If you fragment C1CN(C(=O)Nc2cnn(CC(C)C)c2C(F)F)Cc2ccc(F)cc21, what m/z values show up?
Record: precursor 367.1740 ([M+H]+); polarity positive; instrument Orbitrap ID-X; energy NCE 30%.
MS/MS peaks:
INTENSE (over 30%)	135.0605 [C9H8F+],327.1617 [C18H20FN4O+],178.0664 [C10H9FNO+],347.1676 [C18H21F2N4O+],193.1085 [C9H13N4O+],271.0998 [C14H12FN4O+]
MODERATE (5 to 30%)	160.0318 [C5H4F2N3O+],150.0714 [C9H9FN+],291.1056 [C14H13F2N4O+],216.0945 [C9H12F2N3O+],152.0871 [C9H11FN+],57.0699 [C4H9+]
